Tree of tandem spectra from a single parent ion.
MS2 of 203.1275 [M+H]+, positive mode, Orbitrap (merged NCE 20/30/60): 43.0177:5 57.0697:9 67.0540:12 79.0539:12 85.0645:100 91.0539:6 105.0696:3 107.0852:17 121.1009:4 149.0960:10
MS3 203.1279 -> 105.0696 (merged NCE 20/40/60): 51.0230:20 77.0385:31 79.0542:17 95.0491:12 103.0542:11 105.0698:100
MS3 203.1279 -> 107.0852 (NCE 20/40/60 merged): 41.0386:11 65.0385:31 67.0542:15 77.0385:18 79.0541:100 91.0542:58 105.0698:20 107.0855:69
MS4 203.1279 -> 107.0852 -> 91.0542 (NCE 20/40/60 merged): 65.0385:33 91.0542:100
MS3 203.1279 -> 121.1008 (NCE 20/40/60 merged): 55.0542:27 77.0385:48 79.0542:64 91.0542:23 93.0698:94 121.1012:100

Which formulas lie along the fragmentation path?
C10H19O4+ -(C2H10O4)-> C8H9+
C10H19O4+ -(C2H8O4)-> C8H11+ -(CH4)-> C7H7+
C10H19O4+ -(CH6O4)-> C9H13+
FORMULA	C10H18O4
SMILES	CC(O)CCC(O)CC1CCC(=O)O1
